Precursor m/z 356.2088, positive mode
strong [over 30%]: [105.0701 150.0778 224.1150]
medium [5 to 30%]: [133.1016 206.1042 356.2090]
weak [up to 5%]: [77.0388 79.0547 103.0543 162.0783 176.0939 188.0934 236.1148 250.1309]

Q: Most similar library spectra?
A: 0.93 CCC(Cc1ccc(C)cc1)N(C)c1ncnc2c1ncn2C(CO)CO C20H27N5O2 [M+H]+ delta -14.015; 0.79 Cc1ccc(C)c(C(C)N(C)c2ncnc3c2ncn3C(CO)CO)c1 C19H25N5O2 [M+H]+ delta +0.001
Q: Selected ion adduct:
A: [M+H]+
Q: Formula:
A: C19H25N5O2
Q: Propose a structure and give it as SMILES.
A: Cc1ccc(CC(C)N(C)c2ncnc3c2ncn3C(CO)CO)cc1
Q: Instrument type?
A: Bruker timsTOF Pro 2
Q: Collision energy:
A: 40 eV
Q: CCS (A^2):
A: 181.5
